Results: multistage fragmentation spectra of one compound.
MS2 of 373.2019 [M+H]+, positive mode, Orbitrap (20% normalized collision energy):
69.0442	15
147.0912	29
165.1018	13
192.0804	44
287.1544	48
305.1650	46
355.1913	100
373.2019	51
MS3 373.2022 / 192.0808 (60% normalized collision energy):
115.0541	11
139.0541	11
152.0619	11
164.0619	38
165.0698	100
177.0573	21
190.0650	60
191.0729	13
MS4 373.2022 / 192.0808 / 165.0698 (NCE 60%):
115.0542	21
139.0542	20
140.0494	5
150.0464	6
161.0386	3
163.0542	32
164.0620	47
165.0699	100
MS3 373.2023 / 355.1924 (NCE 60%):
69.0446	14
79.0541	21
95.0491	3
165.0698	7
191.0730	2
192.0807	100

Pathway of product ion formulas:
C23H25N4O+, minus C9H15N3O gives C14H10N+, minus CHN gives C13H9+
C23H25N4O+, minus H2O gives C23H23N4+
FORMULA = C23H24N4O
SMILES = N#Cc1ccccc1-c1ccc(CNC2CC(Cn3cccn3)CC2O)cc1
